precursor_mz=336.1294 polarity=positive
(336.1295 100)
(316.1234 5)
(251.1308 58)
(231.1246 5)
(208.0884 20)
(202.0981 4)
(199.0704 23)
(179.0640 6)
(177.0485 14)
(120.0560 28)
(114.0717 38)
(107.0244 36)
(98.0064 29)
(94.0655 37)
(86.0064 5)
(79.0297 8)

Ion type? [M+H]+. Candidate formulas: C14H25NO4S2 (-1.1 ppm), C15H18FN5OS (+1.5 ppm), C9H23ClFN5O3S (+8.1 ppm), C9H18ClF4N7 (-8.1 ppm), C17H21NO4S (+8.9 ppm); 57 CHNOPSFCl formulas within 10 ppm. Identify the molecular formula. C15H18FN5OS. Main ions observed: 251.1308 C12H16FN4O+, 208.0884 C10H11FN3O+, 199.0704 C9H12FN2S+, 120.0560 C6H6N3+, 114.0717 C6H9FN+, 107.0244 C5H3N2O+, 98.0064 C4H4NS+, 94.0655 C6H8N+. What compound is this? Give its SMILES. c1(CN2CC(F)CC2CN(C)C(=O)c2cncnc2)nccs1. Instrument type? Bruker timsTOF Pro 2. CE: stepped 20/40/60 eV. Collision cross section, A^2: 173.6.
